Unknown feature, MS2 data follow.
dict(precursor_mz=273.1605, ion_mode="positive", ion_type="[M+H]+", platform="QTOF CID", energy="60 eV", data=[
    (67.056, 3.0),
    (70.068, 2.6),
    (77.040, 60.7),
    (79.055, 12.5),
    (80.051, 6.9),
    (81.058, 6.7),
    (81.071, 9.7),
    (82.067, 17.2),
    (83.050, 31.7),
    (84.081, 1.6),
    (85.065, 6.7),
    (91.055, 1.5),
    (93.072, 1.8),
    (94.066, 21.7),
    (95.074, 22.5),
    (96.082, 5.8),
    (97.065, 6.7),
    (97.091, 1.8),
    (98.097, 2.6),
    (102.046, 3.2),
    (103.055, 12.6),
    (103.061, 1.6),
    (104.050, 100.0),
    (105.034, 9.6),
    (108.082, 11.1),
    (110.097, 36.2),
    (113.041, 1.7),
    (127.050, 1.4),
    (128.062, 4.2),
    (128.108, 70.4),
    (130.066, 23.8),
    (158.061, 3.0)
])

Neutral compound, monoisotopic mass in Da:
272.1525
Molecular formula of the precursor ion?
C16H21N2O2+
Formula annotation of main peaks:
130.066 C9H8N+, 128.108 C7H14NO+, 110.097 C7H12N+, 83.050 C5H7O+, 77.040 C6H5+
Determine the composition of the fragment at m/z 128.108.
C7H14NO+
From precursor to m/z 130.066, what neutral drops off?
C7H13NO2
Hallmark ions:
77.040 = phenyl
What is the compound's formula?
C16H20N2O2
RDBE:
8
Which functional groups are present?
alcohol; tertiary amine; benzene ring; piperidine
What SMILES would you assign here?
c1(-c2cc(CN3CCC(CO)CC3)on2)ccccc1
